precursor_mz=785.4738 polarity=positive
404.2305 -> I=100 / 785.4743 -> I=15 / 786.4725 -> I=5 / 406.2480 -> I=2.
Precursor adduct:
[2M+Na]+
Deduce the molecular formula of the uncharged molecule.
C23H31N3O2
MS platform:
Bruker timsTOF Pro 2
Energy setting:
20 eV
CCS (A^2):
293.2
